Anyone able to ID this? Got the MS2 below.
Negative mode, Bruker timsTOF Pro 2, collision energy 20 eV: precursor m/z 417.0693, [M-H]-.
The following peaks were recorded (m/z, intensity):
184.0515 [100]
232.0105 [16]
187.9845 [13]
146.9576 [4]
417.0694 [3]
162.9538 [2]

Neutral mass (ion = [M-H]-): 417.0693 + 1.0073 = 418.0766 Da.
At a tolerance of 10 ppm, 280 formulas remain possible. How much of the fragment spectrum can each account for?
C10H19F4N2O9P +0.4 ppm, 100%
C18H18N4O4S2 -0.9 ppm, 100%
C16H22Cl2F2O6 +1.0 ppm, 100%
C13H19ClN8O2S2 +1.2 ppm, 100%
Tied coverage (C18H18N4O4S2 / C16H22Cl2F2O6). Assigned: C18H18N4O4S2 | -0.9 ppm | RDBE 12
Fragment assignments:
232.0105 C8H10NO3S2-, loss of C10H7N3O
187.9845 C6H6NO2S2-, loss of C12H11N3O2
184.0515 C10H6N3O-, loss of C8H11NO3S2
146.9576 C4H3O2S2-, loss of C14H14N4O2
Fragment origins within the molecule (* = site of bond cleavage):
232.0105 *c1sccc1S(=O)(=O)N1CCOCC1
184.0515 *C(=O)Nc1cccc(-c2ccn[nH]2)c1
146.9576 *c1sccc1S(*)(=O)=O
Compound: c1(S(=O)(=O)N2CCOCC2)ccsc1C(=O)Nc1cccc(-c2ccn[nH]2)c1; Formula: C18H18N4O4S2
